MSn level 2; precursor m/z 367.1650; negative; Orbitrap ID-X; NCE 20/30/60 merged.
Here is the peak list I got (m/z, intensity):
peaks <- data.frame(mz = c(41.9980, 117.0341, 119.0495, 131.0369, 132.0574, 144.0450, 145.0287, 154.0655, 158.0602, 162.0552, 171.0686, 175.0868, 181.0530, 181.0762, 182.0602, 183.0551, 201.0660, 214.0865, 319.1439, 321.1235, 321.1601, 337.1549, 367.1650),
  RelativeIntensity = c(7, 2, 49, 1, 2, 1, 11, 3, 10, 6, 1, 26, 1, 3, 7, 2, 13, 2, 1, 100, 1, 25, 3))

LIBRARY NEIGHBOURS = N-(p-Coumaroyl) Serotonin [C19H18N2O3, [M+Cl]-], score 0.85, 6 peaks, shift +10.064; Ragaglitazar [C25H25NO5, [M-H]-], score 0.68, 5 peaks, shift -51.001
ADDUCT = [M-H]-
FORMULA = C21H24N2O4
NP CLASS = Alkaloids; Tryptophan alkaloids
GROUPS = ester; alcohol; methoxy; tertiary amine; benzene ring; indole; piperidine
SMILES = CC=C1CN2C3Cc4c([nH]c5ccccc45)C2(O)CC1C3(CO)C(=O)OC
NAME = 19Z-16-epi-Voacarpine
REPORTED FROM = Gelsemium elegans, Gelsemium sempervirens
